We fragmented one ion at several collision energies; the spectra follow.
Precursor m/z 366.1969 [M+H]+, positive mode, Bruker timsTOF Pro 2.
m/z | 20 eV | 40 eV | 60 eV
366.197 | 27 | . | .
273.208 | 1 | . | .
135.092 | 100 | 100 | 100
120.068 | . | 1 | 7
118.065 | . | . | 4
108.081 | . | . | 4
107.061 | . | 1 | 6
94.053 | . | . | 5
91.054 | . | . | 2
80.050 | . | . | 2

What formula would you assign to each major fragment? 135.092 C8H11N2+. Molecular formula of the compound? C17H27N5O2S. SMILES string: CCc1nn(C)c(CC)c1S(=O)(=O)N(C)Cc1cn2c(n1)CCCC2.
